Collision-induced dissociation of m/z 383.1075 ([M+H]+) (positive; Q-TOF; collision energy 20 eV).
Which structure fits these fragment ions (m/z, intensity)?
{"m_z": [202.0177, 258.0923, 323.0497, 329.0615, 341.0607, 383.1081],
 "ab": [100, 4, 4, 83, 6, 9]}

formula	C17H19FN2O5S
smiles	C1(COc2cc(F)ccc2NC(=O)c2coc(S(=O)(=O)N(C)C)c2)CC1
